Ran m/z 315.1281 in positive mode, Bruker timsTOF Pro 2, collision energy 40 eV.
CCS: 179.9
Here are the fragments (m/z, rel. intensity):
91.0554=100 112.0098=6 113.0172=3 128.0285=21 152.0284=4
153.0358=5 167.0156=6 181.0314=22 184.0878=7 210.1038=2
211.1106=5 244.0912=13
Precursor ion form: [M+H]+. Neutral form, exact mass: 314.1201. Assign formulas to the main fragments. 244.0912 C13H14N3S+, 181.0314 C7H7N3OS+, 167.0156 C6H5N3OS+, 152.0284 C6H6N3S+, 128.0285 C4H6N3S+, 112.0098 C4H4N2S+, 91.0554 C7H7+. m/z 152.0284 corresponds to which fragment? C6H6N3S+. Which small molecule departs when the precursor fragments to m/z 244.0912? C3H5NO. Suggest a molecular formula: C16H18N4OS. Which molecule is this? 3-{[6-(benzylsulfanyl)pyrazin-2-yl]amino}-1-methylpyrrolidin-2-one. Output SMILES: c1(CSc2cncc(NC3CCN(C)C3=O)n2)ccccc1.
